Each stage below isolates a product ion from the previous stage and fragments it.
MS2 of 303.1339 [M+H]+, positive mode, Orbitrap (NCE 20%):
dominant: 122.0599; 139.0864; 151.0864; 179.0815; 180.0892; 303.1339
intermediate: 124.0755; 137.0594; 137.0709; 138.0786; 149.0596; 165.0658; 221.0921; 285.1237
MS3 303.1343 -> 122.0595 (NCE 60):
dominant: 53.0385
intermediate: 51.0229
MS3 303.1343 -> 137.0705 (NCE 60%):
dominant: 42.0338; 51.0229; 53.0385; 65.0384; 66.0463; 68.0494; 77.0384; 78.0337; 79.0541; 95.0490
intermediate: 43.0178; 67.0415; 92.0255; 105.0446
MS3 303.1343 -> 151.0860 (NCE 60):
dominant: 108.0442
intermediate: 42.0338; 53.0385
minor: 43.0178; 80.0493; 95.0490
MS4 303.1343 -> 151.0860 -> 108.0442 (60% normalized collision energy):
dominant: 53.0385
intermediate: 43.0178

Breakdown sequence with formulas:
C16H19N2O4+ -(C9H11NO3)-> C7H8NO+
C16H19N2O4+ -(C9H10O3)-> C7H9N2O+
C16H19N2O4+ -(C8H8O3)-> C8H11N2O+ -(C2H5N)-> C6H6NO+
formula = C16H18N2O4
smiles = COc1ccc(OCC(=O)NN=C(C)c2ccc(C)o2)cc1
